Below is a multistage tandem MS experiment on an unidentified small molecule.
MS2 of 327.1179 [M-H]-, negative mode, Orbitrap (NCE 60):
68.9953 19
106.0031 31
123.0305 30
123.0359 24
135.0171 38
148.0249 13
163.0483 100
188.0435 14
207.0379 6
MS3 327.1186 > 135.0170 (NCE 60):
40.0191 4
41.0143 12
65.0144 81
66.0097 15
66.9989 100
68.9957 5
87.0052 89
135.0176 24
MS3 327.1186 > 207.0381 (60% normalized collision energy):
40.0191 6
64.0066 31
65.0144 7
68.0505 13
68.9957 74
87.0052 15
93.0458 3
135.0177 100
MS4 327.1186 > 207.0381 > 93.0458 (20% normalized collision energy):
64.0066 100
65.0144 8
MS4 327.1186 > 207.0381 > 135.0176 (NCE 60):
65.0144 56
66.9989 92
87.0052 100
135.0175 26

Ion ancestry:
C13H14F3N6O- -(C9H12N4O)-> C4H2F3N2-
Give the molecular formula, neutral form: C13H15F3N6O. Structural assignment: CCn1cc(C(=O)Nc2nnc(C)n2C2CC2)c(C(F)(F)F)n1.
